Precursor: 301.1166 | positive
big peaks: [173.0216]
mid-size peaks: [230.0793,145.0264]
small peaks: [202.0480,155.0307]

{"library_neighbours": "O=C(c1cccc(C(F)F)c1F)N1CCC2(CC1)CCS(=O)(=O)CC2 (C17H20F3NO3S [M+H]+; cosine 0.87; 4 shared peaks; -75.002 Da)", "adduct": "[M+H]+", "formula": "C14H15F3N2O2", "fragments": "230.0793 C11H11F3NO+, 173.0216 C8H4F3O+, 145.0264 C7H4F3+", "groups": "amide, lactam, benzene ring, aryl fluoride", "smiles": "CC1C(=O)NCCCN1C(=O)c1cccc(C(F)F)c1F", "instrument": "Bruker timsTOF Pro 2", "collision_energy": "40 eV", "ccs": "163.2"}
